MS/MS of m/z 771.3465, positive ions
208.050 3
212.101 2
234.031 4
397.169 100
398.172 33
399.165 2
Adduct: [2M+Na]+
Neutral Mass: 374.1776
Formula: C19H26N4O2S
Fragments: 234.031 C8H9N3NaO2S+
Smiles: CC(C)Cc1ccccc1CNC(=O)Nc1nnc(C2CCOCC2)s1
Instrument: Bruker timsTOF Pro 2
Collision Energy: 40 eV
Ccs: 275.4
